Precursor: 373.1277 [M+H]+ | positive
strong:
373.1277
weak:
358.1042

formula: C20H20O7
np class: Shikimates and Phenylpropanoids > Flavonoids
smiles: COc1cc(OC)c2c(=O)c(OC)c(-c3ccc(OC)c(OC)c3)oc2c1
name: Quercetin pentamethyl ether
reported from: Kaempferia parviflora, Melicope triphylla and 1 more
instrument: Orbitrap ID-X
collision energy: NCE 20%
